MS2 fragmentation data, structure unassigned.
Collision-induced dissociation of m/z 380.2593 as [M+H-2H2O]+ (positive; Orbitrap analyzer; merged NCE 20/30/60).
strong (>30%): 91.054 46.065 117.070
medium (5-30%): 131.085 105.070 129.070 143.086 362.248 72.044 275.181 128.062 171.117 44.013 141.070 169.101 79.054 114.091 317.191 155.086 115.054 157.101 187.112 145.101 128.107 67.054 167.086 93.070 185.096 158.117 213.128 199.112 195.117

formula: C25H37NO4
class: Lipids and lipid-like molecules > Fatty Acyls > Eicosanoids
smiles: CCNC(=O)CCCC=CCC1C(O)CC(O)C1C=CC(O)CCc1ccccc1
name: Bimatoprost
